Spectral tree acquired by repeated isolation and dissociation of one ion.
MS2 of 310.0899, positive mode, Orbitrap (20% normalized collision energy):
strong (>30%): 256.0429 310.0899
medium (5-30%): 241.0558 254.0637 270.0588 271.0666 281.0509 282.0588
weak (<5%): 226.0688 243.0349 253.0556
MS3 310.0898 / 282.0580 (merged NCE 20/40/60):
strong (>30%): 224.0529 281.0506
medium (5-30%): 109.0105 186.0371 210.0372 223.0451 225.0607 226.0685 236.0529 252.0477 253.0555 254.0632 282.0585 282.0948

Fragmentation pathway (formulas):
C18H16NO2S+, minus C2H4 gives C16H12NO2S+
1. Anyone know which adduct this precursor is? [M+H]+
2. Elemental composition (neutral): C18H15NO2S
3. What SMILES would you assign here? C#CCOc1ccc(-c2nc3ccccc3s2)cc1OCC
4. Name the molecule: 2-[3-ethoxy-4-(2-propynyloxy)phenyl]-1,3-benzothiazole
